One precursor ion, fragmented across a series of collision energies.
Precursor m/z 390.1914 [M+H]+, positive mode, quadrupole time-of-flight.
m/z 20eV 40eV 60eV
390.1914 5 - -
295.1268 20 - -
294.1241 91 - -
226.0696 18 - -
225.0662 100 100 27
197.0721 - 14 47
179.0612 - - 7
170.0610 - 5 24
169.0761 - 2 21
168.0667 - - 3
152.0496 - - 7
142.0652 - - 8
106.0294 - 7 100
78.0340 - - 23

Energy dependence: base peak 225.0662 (C13H9N2O2+) at low CE -> 106.0294 (C6H4NO+) at high CE.
fragments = 294.1241 C17H16N3O2+, 225.0662 C13H9N2O2+, 197.0721 C12H9N2O+, 170.0610 C11H8NO+, 169.0761 C11H9N2+, 106.0294 C6H4NO+, 78.0340 C5H4N+
formula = C22H23N5O2
smiles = Cc1n[nH]c(C)c1C1CCCN1C(=O)c1cccc(NC(=O)c2cccnc2)c1
